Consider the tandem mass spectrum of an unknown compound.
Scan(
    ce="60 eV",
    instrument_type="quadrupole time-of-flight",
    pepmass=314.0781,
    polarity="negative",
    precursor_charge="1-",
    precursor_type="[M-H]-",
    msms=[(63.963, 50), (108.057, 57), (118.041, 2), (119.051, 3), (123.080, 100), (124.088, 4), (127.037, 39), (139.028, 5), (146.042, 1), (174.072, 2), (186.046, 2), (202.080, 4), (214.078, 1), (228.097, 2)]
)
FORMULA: C13H15F2N3O2S
SMILES: CC(C)c1cc(NS(=O)(=O)Cc2ccc(F)cc2F)[nH]n1
